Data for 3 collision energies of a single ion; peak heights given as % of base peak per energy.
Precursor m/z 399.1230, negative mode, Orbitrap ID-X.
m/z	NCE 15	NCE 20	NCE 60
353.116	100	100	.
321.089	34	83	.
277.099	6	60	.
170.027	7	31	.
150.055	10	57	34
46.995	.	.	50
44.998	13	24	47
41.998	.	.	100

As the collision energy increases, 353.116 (C16H21N2O5S-) gives way to 41.998 (CNO-) as the dominant ion.
Question: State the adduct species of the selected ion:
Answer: [M+HCOO]-
Question: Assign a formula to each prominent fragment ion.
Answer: 353.116 C16H21N2O5S-; 46.995 CH3S-; 44.998 CHO2-; 41.998 CNO-
Question: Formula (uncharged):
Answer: C16H22N2O5S
Question: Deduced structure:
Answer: COC(=O)C(CCSC)NC(=O)CNC(=O)c1ccc(OC)cc1
